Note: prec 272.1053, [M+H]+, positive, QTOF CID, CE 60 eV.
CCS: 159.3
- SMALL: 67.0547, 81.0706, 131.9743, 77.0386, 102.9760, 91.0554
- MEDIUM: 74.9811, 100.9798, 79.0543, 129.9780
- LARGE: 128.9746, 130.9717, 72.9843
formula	C13H18ClNO3
name	5-chloro-N-{[(2R,3R)-2-(propan-2-yl)oxolan-3-yl]methyl}furan-2-carboxamide
smiles	CC(C)C1OCCC1CNC(=O)c1ccc(Cl)o1
